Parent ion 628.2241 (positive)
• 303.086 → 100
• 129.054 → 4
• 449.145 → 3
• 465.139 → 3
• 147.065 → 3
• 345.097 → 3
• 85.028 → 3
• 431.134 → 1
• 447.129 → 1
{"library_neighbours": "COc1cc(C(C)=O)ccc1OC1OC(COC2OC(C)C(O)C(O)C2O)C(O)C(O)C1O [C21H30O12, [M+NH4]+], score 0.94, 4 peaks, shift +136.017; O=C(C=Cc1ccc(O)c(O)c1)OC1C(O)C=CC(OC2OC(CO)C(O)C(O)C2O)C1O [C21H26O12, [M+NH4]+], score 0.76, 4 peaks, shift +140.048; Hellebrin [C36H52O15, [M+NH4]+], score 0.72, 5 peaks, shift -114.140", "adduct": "[M+NH4]+", "neutral_mass": "610.1898", "formula": "C28H34O15", "precursor_ion": "C28H38NO15+", "fragments": "449.145 C22H25O10+, 303.086 C16H15O6+, 129.054 C6H9O3+", "class": "Phenylpropanoids and polyketides > Flavonoids > Flavonoid glycosides", "np_class": "Shikimates and Phenylpropanoids; Flavonoids; Flavanones", "smiles": "COc1ccc(C2CC(=O)c3c(O)cc(OC4OC(COC5OC(C)C(O)C(O)C5O)C(O)C(O)C4O)cc3O2)cc1O", "name": "hesperidin", "reported_from": "Citrus reticulata, Citrus deliciosa, Citrus unshiu and 55 more", "instrument": "Orbitrap ID-X", "collision_energy": "15% (normalized)"}
